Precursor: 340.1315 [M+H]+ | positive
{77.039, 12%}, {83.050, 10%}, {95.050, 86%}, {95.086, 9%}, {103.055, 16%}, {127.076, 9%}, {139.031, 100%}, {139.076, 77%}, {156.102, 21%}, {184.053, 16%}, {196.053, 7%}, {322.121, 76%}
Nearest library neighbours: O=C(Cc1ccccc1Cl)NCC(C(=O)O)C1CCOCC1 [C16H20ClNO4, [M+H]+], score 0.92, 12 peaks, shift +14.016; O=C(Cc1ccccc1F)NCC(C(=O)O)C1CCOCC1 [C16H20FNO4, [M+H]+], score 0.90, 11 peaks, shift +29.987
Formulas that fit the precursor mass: C16H14FN7O (-0.5 ppm), C17H22ClNO4 (+1.4 ppm), C10H19ClFN7O3 (+6.0 ppm); 59 CHNOPSFCl formulas within 10 ppm
Which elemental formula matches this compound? C17H22ClNO4
Assigned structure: Cc1cccc(CC(=O)NCC(C(=O)O)C2CCOCC2)c1Cl
Compound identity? 3-[2-(2-chloro-3-methylphenyl)acetamido]-2-(oxan-4-yl)propanoic acid
Instrument: Bruker timsTOF Pro 2
Energy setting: 20/40/60 eV combined
Collision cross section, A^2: 174.7
